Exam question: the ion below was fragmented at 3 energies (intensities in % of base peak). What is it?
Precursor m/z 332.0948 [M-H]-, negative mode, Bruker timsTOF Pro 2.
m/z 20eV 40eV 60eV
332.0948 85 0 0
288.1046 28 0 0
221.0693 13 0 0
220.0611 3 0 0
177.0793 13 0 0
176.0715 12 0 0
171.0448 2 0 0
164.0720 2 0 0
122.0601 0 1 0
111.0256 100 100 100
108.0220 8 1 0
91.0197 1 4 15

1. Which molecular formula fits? C17H16FNO5
2. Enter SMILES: O=C(O)C1CCCN1C(=O)c1ccc(COc2ccc(F)cc2)o1
